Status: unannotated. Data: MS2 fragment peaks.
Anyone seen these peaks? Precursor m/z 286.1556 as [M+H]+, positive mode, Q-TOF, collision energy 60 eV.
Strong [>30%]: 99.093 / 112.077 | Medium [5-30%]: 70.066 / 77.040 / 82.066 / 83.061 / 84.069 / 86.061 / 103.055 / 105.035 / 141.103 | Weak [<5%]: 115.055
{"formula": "C16H19N3O2", "groups": "amide, tertiary amine, benzene ring, piperazine", "smiles": "CC(=O)N1CCN(Cc2cc(-c3ccccc3)on2)CC1"}
